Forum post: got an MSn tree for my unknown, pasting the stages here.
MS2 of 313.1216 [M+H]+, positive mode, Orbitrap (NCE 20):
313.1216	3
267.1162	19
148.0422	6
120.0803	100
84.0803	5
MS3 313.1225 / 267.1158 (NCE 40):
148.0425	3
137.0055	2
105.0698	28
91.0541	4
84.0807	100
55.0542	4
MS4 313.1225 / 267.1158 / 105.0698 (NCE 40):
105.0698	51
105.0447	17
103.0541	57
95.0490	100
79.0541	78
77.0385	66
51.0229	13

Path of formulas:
C14H21N2O4S+, minus CH2O2 gives C13H19N2O2S+, minus C5H10N2O2S gives C8H9+
From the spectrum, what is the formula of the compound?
C14H20N2O4S
Proposed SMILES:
CC1CCCN1S(=O)(=O)NC(Cc1ccccc1)C(=O)O
